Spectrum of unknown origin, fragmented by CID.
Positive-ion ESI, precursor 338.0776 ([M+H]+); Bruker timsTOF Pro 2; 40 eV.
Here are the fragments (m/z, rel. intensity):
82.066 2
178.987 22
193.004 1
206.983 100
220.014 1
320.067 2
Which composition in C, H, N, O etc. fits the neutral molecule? C14H15ClF3NO3
Substance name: [(2S,4R)-1-[3-chloro-5-(trifluoromethyl)benzoyl]-4-methoxypyrrolidin-2-yl]methanol
Enter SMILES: COC1CC(CO)N(C(=O)c2cc(Cl)cc(C(F)(F)F)c2)C1
